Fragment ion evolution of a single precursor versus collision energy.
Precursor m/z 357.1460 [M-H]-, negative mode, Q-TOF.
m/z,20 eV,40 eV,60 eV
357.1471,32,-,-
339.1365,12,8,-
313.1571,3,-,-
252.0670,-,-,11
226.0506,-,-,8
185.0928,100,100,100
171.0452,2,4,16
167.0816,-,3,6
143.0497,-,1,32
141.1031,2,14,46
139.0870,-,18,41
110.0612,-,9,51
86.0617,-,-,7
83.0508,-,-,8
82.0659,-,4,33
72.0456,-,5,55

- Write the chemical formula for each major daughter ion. 339.1365 C19H19N2O4-; 252.0670 C15H10NO3-; 185.0928 C8H13N2O3-; 171.0452 C11H7O2-; 143.0497 C10H7O-; 141.1031 C7H13N2O-; 139.0870 C7H11N2O-; 110.0612 C6H8NO-
- What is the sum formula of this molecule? C19H22N2O5
- Proposed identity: (2S,5S)-1-[2-(6-methyl-1-benzofuran-3-yl)acetyl]-5-(methylcarbamoyl)piperidine-2-carboxylic acid
- Output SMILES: CNC(=O)C1CCC(C(=O)O)N(C(=O)Cc2coc3cc(C)ccc23)C1
